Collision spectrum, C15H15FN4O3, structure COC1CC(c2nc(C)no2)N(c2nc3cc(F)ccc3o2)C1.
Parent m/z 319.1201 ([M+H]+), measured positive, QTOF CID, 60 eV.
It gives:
| m/z | rel. int. |
|---|---|
| 203.0619 | 999 |
| 111.0245 | 374 |
| 83.0298 | 307 |
| 176.0519 | 276 |
| 175.0639 | 155 |
| 155.0610 | 149 |
| 148.0562 | 122 |
| 93.0451 | 108 |
| 174.0592 | 82 |
| 177.0493 | 70 |
| 150.0357 | 52 |
| 152.0459 | 39 |
